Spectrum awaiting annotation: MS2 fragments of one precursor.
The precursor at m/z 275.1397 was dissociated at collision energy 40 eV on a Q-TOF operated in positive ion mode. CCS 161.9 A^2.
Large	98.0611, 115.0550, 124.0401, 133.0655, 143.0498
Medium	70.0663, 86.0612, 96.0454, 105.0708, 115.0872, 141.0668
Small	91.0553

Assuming [M+H]+, subtracting the adduct gives 275.1397 - 1.0073 = 274.1324 Da for the neutral.
Candidates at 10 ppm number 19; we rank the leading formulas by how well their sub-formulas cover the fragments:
C15H18N2O3 +2.5 ppm, 98%
C8H15FN8O2 +8.1 ppm, 98%
C9H19N6O2P +6.2 ppm, 88%
Candidate C15H18N2O3 preferred (+2.5 ppm, RDBE 8); candidates such as C8H15FN8O2 achieve the same coverage only with more heteroatom kinds.
Explaining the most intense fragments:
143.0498 C10H7O+, loss of C5H12N2O2
133.0655 C9H9O+, loss of C6H10N2O2
124.0401 C6H6NO2+, loss of C9H13NO
115.0550 C9H7+, loss of C6H12N2O3
98.0611 C5H8NO+, loss of C10H11NO2
Substructures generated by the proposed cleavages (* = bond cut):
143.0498 *C(=O)C1(*)Cc2ccccc2C1
133.0655 *C1(O)Cc2ccccc2C1
124.0401 *C(=O)C1CCN(C(*)=O)C1
115.0550 *C1(*)Cc2ccccc2C1
Identified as NC(=O)C1CCN(C(=O)C2(O)Cc3ccccc3C2)C1 (molecular formula C15H18N2O3).
Record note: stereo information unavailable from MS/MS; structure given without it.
